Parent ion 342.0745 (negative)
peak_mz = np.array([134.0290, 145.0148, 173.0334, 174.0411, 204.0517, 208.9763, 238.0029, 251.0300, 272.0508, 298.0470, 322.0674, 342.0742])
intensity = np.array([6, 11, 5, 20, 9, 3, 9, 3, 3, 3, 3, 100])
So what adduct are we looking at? [M-H]-
State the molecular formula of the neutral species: C11H16F3N3O4S
Composition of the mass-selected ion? C11H15F3N3O4S-
Label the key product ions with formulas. 322.0674 C11H14F2N3O4S-; 298.0470 C9H11F3N3O3S-; 238.0029 C7H5F3N2O2S-; 208.9763 C6H2F3NO2S-; 173.0334 C7H4F3N2-
Assigned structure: CN(CCO)S(=O)(=O)c1cnc(NCCO)c(C(F)(F)F)c1
Name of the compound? N-(2-hydroxyethyl)-6-[(2-hydroxyethyl)amino]-N-methyl-5-(trifluoromethyl)pyridine-3-sulfonamide
Instrument: Bruker timsTOF Pro 2
Energy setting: stepped 20/40/60 eV
Collision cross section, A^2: 170.6
